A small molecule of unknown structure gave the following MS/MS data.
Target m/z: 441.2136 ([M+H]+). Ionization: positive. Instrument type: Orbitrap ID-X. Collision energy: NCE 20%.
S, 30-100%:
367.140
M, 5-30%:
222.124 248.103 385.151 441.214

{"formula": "C23H28N4O5", "name": "butyl 4-(1,3-dimethyl-2,4-dioxo-7-propyl-2,3,4,7-tetrahydro-1H-pyrrolo(2,3-d)pyrimidine-6-carboxamido)benzoate", "smiles": "CCCCOC(=O)c1ccc(NC(=O)c2cc3c(=O)n(C)c(=O)n(C)c3n2CCC)cc1"}
